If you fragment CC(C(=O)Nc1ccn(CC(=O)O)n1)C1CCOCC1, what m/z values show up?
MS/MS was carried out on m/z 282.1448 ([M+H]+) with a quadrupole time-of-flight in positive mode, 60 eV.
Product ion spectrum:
S (> 30 %) | 83.050 [C5H7O+] 96.056 [C4H6N3+]
M (5–30 %) | 79.029 [C4H3N2+] 93.070 [C7H9+] 95.086 [C7H11+] 97.065 [C6H9O+] 122.035 [C5H4N3O+]
W (≤ 5 %) | 77.038 [C6H5+] 79.054 [C6H7+] 91.055 [C7H7+] 94.041 [C4H4N3+] 146.073 [C8H8N3+]
